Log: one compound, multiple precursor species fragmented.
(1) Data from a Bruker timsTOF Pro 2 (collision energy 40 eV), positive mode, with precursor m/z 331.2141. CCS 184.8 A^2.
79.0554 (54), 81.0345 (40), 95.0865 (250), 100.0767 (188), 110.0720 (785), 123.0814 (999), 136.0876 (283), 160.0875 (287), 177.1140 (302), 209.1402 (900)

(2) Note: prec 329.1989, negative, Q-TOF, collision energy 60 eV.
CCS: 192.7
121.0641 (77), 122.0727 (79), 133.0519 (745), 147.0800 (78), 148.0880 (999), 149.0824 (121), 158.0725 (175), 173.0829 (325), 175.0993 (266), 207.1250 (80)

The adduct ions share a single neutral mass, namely 330.2068 from 331.2141 as [M+H]+; 330.2062 from 329.1989 as [M-H]-.
{"formula": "C18H26N4O2", "fragments": "from the [M-H]- precursor, 175.0993 C9H11N4-; 173.0829 C9H9N4-; 158.0725 C9H8N3-; 148.0880 C8H10N3-; 133.0519 C6H5N4-", "smiles": "COC1CC(c2nc(C3CC3)n[nH]2)N(C(=O)C=C2CCCCC2)C1"}
